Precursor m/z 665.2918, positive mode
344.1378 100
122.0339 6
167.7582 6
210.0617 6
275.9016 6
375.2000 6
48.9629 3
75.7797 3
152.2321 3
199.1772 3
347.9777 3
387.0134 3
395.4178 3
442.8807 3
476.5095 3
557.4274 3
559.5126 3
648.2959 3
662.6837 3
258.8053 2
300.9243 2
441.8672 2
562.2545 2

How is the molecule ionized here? [2M+Na]+
Proposed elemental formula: C16H23N3O2S
Which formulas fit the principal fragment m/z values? 122.0339 C5H4N3O+
Calculate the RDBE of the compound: 7
SMILES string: C=CCC1(CSc2nnc(CN3CCCC3=O)o2)CCCC1
Which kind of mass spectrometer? Bruker timsTOF Pro 2
Which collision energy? 60 eV
Collision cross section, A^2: 240.2
